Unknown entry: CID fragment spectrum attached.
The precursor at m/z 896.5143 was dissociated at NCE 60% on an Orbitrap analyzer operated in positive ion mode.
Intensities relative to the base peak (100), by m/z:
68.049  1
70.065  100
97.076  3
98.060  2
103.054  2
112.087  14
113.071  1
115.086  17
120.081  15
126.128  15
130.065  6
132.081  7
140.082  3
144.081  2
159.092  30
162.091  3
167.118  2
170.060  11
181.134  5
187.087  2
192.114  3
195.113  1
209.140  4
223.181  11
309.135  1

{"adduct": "[M+H]+", "formula": "C47H65N11O7", "name": "PMX-53", "smiles": "CC(=O)NC(Cc1ccccc1)C(=O)NC1CCCNC(=O)C(CCCN=C(N)N)NC(=O)C(Cc2c[nH]c3ccccc23)NC(=O)C(CC2CCCCC2)NC(=O)C2CCCN2C1=O"}
